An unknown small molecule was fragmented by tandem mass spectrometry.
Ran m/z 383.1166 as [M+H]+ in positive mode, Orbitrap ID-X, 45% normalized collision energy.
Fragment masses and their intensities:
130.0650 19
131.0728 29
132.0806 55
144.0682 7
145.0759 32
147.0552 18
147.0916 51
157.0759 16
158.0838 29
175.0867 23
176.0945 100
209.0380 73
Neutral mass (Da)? 382.1100
Q: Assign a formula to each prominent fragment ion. 209.0380 C9H9N2O2S+, 176.0945 C10H12N2O+, 147.0916 C9H11N2+, 145.0759 C9H9N2+, 132.0806 C9H10N+
If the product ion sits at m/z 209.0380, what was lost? C10H10N2O
MolecularFormula: C19H18N4O3S
Substructures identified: lactam; aniline nitrogen; sulfonamide; benzene ring; pyrazole
Annotation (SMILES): c1(-n2cc(S(=O)(=O)Nc3ccc4c(c3)CCCC(=O)N4)cn2)ccccc1
